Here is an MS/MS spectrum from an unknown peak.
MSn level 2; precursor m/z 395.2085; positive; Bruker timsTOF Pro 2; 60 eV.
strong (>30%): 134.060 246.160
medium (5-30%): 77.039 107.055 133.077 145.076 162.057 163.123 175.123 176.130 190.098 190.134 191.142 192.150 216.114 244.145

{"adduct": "[M+H]+", "formula": "C22H26N4O3", "smiles": "O=C(CCN1C(=O)COc2ccccc21)NCc1ccnc(N2CCCCC2)c1", "name": "3-(3-oxo-3,4-dihydro-2H-1,4-benzoxazin-4-yl)-N-{[2-(piperidin-1-yl)pyridin-4-yl]methyl}propanamide"}
